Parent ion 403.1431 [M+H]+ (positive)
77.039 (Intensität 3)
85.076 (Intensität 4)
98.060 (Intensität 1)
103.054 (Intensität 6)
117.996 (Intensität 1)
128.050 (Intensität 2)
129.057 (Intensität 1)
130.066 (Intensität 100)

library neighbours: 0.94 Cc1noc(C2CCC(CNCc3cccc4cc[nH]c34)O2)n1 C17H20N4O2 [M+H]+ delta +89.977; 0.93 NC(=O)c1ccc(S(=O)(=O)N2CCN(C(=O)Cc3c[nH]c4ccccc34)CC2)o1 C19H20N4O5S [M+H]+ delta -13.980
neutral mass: 402.1362
candidate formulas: C22H18F4N2O (+0.7 ppm), C19H22N4O4S (-0.9 ppm), C21H24Cl2N4 (-4.9 ppm), C15H28ClFN2O5S (-8.3 ppm); 161 CHNOPSFCl formulas within 10 ppm
formula: C19H22N4O4S
fragments: 130.066 C9H8N+, 85.076 C4H9N2+, 77.039 C6H5+
smiles: Cc1noc(C)c1S(=O)(=O)N1CCN(C(=O)Cc2c[nH]c3ccccc23)CC1
name: 1-{4-[(3,5-dimethyl-1,2-oxazol-4-yl)sulfonyl]piperazin-1-yl}-2-(1H-indol-3-yl)ethan-1-one
instrument: Bruker timsTOF Pro 2
collision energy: 60 eV
ccs: 195.0
